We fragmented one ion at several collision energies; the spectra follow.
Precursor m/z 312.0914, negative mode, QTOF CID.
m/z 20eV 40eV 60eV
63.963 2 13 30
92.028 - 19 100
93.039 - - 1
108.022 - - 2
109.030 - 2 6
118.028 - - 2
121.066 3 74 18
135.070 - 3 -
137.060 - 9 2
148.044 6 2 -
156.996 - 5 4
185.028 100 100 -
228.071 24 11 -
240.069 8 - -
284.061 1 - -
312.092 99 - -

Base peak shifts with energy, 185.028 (C8H9O3S-) first, then 92.028 (C6H4O-) at the top of the ramp.
{"adduct": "[M-H]-", "formula": "C14H19NO5S", "smiles": "CCOc1cccc(S(=O)(=O)N(CC)C2(C(=O)O)CC2)c1"}
